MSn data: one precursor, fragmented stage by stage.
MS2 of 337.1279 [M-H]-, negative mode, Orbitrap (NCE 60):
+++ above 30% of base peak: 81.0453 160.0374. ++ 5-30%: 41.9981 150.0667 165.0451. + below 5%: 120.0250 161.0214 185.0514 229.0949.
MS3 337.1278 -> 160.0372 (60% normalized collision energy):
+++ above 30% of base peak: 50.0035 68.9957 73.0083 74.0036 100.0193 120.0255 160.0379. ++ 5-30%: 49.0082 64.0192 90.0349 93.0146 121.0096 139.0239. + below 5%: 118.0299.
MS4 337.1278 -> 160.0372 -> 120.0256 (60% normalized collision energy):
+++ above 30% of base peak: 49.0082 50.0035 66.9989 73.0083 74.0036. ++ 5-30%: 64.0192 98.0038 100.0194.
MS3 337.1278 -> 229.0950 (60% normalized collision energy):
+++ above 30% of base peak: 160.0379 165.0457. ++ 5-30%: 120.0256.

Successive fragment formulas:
C16H16F3N4O- -(C9H11N3O)-> C7H5F3N- -(F2H2)-> C7H3FN-
C16H16F3N4O- -(C5H4N2O)-> C11H12F3N2-
What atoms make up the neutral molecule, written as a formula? C16H17F3N4O
Enter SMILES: c1ccc(N2CCN(C(=O)c3cnc(C)[nH]3)CC2)cc1C(F)(F)F
